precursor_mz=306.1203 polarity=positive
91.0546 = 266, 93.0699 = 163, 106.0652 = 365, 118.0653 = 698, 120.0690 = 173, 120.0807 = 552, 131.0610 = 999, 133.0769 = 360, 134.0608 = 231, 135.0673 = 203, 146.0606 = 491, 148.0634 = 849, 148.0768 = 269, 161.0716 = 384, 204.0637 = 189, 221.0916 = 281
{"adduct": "[M+H]+", "neutral_mass": "305.1124", "formula": "C13H15N5O4", "groups": "ester; amide; methoxy; benzene ring", "smiles": "COC(=O)COc1ccc(NC(=O)Cn2cnnn2)c(C)c1", "instrument": "Bruker timsTOF Pro 2", "collision_energy": "40 eV", "ccs": "160.4"}
